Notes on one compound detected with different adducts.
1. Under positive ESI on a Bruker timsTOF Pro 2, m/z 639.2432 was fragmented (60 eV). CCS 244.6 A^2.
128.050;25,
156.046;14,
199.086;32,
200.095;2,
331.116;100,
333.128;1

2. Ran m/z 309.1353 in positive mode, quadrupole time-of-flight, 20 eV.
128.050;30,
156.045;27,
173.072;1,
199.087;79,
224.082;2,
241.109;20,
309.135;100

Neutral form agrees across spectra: 308.1270 from 639.2432 as [2M+Na]+; 308.1280 from 309.1353 as [M+H]+.
1. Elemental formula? C17H16N4O2
2. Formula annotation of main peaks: from the [M+H]+ precursor, 241.109 C13H13N4O+; 199.087 C12H11N2O+; 156.045 C10H6NO+; 128.050 C9H6N+
3. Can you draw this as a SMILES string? CN(Cc1noc(C2CC2)n1)C(=O)c1ccc2ccccc2n1
